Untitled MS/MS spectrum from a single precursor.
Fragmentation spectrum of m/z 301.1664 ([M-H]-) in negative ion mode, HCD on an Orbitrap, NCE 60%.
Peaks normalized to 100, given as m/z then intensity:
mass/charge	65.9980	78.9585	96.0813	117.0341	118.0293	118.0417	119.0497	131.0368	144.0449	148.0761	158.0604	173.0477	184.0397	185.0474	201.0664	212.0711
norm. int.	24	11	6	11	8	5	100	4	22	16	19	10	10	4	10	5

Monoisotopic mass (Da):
302.1743
Precursor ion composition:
C16H21N4O2-
Main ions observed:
158.0604 C10H8NO-, 144.0449 C9H6NO-, 119.0497 C8H7O-
Identify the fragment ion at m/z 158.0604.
C10H8NO-
Product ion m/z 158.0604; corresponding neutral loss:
C6H13N3O
Which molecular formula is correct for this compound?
C16H22N4O2
RDB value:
8
Functional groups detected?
amide, phenol, benzene ring
Molecular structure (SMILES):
CC(c1cccc(O)c1)N(C)C(=O)c1cn(C(C)(C)C)nn1
